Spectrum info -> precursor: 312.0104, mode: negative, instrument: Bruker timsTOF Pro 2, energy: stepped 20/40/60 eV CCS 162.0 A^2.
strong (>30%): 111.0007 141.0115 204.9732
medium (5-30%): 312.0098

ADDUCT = [M-H]-
FORMULA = C13H12ClNO4S
FRAGMENTS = 204.9732 C7H6ClO3S-, 141.0115 C7H6ClO-, 111.0007 C6H4Cl-
NAME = 5-chloro-N-(2-hydroxyphenyl)-2-methoxybenzene-1-sulfonamide
SMILES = COc1ccc(Cl)cc1S(=O)(=O)Nc1ccccc1O
